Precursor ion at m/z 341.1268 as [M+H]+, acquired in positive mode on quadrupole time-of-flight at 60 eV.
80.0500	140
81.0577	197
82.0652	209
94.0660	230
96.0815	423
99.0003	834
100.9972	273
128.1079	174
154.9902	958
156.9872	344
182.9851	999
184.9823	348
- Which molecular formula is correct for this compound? C16H21ClN2O4
- Annotated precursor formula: C16H22ClN2O4+
- Write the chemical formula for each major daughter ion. 182.9851 C8H4ClO3+; 154.9902 C7H4ClO2+; 99.0003 C5H4Cl+
- Notes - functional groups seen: amide; methoxy; tertiary amine; benzene ring; pyrrolidine; aryl chloride
- SMILES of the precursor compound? COC1CC(CN(C)C(=O)c2cc(Cl)c3c(c2)OCO3)N(C)C1
- What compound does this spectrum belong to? 7-chloro-N-{[(2S,4S)-4-methoxy-1-methylpyrrolidin-2-yl]methyl}-N-methyl-1,3-dioxaindane-5-carboxamide
